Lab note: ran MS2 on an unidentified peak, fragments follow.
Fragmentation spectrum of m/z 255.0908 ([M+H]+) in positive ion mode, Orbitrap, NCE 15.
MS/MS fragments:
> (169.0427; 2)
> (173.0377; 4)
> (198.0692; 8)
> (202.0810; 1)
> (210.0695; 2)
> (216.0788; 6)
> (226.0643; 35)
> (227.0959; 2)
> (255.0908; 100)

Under [M+H]+, neutral M equals 255.0908 - 1.0073 = 254.0835 Da.
10 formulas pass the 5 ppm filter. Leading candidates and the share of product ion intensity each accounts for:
C9H16ClFN2O3 +0.7 ppm, 88%
C10H14N4O2S -0.9 ppm, 88%
C8H8F2N8 -1.9 ppm, 67%
C10H11F5N2 -2.8 ppm, 59%
Tie-break: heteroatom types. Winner C10H14N4O2S (-0.9 ppm, RDBE 6); runner-up C9H16ClFN2O3 needs more element kinds.
Assigned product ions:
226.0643 C9H12N3O2S+, loss of CH3N
198.0692 C8H12N3OS+, loss of C2H3NO
Bond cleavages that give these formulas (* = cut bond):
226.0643 *Cc1nc(C(=O)N2CCNC(=O)C2)cs1
We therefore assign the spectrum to NCCc1nc(C(=O)N2CCNC(=O)C2)cs1, a compound of formula C10H14N4O2S.
